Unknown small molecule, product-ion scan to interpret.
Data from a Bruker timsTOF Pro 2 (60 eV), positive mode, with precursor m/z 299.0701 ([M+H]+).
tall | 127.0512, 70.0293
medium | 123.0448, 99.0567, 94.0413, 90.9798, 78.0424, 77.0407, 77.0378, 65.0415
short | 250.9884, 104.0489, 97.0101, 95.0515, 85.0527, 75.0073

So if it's [M+H]+, the molecule itself is 299.0701 - 1.0073 = 298.0628 Da.
63 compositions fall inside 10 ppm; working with C12H14N2O5S (+1.6 ppm; RDBE 7).
Candidate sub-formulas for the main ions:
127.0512 C5H7N2O2+, loss of C7H8O3S
99.0567 C4H7N2O+, loss of C8H8O4S
97.0101 C5H5S+, loss of C7H10N2O5
94.0413 C6H6O+, loss of C6H9N2O4S
85.0527 C4H7NO+, loss of C8H8NO4S
77.0378 C6H5+, loss of C6H10N2O5S; phenyl
70.0293 C3H4NO+, loss of C9H11NO4S
Compound: CS(=O)(=O)c1cccc(OCC(=O)N2CCNC2=O)c1; Formula: C12H14N2O5S
